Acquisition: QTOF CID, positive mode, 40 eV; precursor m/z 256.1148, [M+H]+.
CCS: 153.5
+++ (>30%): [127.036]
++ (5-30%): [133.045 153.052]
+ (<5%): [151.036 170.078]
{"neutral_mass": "255.1071", "candidate_formulas": "C6H15F2N7S (-1.0 ppm), C13H15F2NO2 (+1.7 ppm), C16H17NS (-2.5 ppm), C8H16ClF2N5 (+5.1 ppm), C16H14FNO (+6.2 ppm); 15 CHNOPSFCl formulas within 10 ppm", "formula": "C13H15F2NO2", "precursor_ion": "C13H16F2NO2+", "smiles": "O=C(NCC(O)Cc1ccc(F)cc1F)C1CC1"}
